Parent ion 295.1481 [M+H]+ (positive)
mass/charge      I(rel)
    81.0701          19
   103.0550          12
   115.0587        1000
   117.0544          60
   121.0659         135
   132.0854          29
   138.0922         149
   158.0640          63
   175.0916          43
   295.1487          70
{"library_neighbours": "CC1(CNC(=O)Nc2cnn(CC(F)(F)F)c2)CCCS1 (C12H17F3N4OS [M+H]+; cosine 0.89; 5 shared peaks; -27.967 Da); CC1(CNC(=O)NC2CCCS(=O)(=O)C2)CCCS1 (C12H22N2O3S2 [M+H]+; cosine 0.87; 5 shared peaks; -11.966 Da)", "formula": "C15H22N2O2S", "fragments": "175.0916 C7H15N2OS+; 158.0640 C7H12NOS+; 138.0922 C8H12NO+; 121.0659 C8H9O+; 115.0587 C6H11S+", "name": "1-[(1S)-2-hydroxy-1-phenylethyl]-3-[(2-methylthiolan-2-yl)methyl]urea", "smiles": "CC1(CNC(=O)NC(CO)c2ccccc2)CCCS1", "instrument": "Bruker timsTOF Pro 2", "collision_energy": "20 eV", "ccs": "169.0"}
